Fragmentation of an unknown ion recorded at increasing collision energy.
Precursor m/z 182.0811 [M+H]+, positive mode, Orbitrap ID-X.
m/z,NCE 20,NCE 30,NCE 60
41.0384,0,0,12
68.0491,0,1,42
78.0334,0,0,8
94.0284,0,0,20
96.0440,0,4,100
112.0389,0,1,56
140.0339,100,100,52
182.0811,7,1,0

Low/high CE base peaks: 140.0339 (C6H6NO3+) / 96.0440 (C5H6NO+).
Product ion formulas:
140.0339 C6H6NO3+; 112.0389 C5H6NO2+; 96.0440 C5H6NO+; 94.0284 C5H4NO+; 68.0491 C4H6N+; 41.0384 C3H5+
Based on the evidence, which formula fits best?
C9H11NO3
What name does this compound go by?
5-Isopropoxynicotinic acid
SMILES:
CC(C)Oc1cncc(C(=O)O)c1
